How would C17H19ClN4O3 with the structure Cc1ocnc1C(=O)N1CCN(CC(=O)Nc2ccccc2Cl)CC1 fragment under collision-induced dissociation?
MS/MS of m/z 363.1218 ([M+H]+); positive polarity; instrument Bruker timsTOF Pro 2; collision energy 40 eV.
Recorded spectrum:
97.0770;3[C5H9N2+] 98.0846;15[C5H10N2+] 99.0926;4[C5H11N2+] 109.0403;10[C5H5N2O+] 110.0245;70[C5H4NO2+] 153.0668;100 179.0822;25[C9H11N2O2+] 208.1090;55
CCS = 191.4
